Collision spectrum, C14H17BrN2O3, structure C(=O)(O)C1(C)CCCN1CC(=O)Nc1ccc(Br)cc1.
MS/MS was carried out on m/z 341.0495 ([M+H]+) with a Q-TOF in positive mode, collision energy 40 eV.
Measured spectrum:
82.066:3[C5H8N+] 83.074:2[C5H9N+] 84.081:23[C5H10N+] 96.081:85[C6H10N+] 114.092:100[C6H12NO+] 124.076:5[C7H10NO+] 133.053:2[C8H7NO+] 142.087:67[C7H12NO2+] 295.044:70[C13H16BrN2O+]
